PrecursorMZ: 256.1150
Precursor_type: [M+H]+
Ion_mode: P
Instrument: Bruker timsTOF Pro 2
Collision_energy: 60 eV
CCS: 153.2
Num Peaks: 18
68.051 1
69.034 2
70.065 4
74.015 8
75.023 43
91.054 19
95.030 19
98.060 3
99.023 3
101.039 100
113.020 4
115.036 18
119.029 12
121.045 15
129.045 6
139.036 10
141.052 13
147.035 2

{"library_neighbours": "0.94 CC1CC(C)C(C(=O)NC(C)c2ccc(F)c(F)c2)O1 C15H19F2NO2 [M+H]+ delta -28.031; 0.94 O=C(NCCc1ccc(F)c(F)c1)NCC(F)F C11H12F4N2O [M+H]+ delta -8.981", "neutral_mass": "255.1071", "candidate_formulas": "C16H17NS (-1.8 ppm), C13H15F2NO2 (+2.5 ppm), C10H22ClNO2S (+6.8 ppm); 15 CHNOPSFCl formulas within 10 ppm", "formula": "C13H15F2NO2", "name": "1-[1-(3,4-difluorophenyl)ethyl]pyrrolidine-3-carboxylic acid", "smiles": "CC(c1ccc(F)c(F)c1)N1CCC(C(=O)O)C1"}
